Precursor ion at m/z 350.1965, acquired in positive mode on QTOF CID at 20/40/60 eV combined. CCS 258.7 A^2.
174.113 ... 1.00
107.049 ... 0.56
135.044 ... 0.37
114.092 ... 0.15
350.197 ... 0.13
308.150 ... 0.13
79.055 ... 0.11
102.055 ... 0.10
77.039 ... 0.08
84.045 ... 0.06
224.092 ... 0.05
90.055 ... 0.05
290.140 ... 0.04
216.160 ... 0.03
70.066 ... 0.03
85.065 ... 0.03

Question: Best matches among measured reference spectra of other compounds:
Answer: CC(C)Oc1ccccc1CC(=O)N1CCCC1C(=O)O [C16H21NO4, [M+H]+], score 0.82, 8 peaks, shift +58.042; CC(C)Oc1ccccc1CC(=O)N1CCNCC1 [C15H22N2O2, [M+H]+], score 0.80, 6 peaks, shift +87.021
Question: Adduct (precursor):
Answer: [M+H]+
Question: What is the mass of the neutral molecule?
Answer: 349.1889
Question: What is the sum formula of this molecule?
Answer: C19H27NO5
Question: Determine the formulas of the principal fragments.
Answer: 308.150 C16H22NO5+, 174.113 C8H16NO3+, 135.044 C8H7O2+, 114.092 C6H12NO+, 107.049 C7H7O+
Question: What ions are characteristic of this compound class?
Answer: 77.039 = phenyl
Question: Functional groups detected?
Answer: carboxylic acid; amide; benzene ring
Question: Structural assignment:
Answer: CC(C)Oc1ccccc1CC(=O)N(CCC(=O)O)C1CCOCC1
